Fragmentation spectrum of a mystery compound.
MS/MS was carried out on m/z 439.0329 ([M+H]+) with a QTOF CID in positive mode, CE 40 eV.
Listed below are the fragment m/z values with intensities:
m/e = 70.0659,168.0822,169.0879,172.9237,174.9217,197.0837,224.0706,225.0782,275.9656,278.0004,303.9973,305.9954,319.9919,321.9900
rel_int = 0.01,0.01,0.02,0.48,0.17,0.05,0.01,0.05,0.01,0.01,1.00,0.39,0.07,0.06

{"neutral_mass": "438.0249", "precursor_ion": "C18H20BrN2O4S+", "formula": "C18H19BrN2O4S", "rdbe": "10", "smiles": "O=C(c1ccc(Br)o1)N1CCCc2cc(S(=O)(=O)N3CCCC3)ccc21", "name": "1-(5-bromofuran-2-carbonyl)-6-(pyrrolidine-1-sulfonyl)-1,2,3,4-tetrahydroquinoline"}
